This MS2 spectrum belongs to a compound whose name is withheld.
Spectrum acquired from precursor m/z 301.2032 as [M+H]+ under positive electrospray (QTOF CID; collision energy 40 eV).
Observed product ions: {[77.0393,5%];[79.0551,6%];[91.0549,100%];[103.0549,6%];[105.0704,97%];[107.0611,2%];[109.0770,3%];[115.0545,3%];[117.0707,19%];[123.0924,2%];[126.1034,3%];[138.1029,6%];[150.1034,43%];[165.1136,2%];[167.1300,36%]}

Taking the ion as [M+H]+, the neutral mass is 301.2032 - 1.0073 = 300.1959 Da.
Accurate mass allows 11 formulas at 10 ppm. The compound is C17H24N4O (+3.0 ppm, 8 rings plus double bonds).
With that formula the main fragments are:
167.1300 C8H15N4+, loss of C9H10O
150.1034 C8H12N3+, loss of C9H13NO
138.1029 C7H12N3+, loss of C10H13NO
117.0707 C9H9+, loss of C8H16N4O
105.0704 C8H9+, loss of C9H16N4O
103.0549 C8H7+, loss of C9H18N4O
91.0549 C7H7+, loss of C10H18N4O; benzyl/tropylium
79.0551 C6H7+, loss of C11H18N4O
77.0393 C6H5+, loss of C11H20N4O; phenyl
Observed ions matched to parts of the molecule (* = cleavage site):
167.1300 *NCc1cc(C)nc(N(C)C)n1
150.1034 *Cc1cc(C)nc(N(C)C)n1
138.1029 *c1cc(C)nc(N(C)C)n1
117.0707 *CCC(*)c1ccccc1
Taken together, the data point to Cc1cc(CNC(CCO)c2ccccc2)nc(N(C)C)n1 (C17H24N4O).
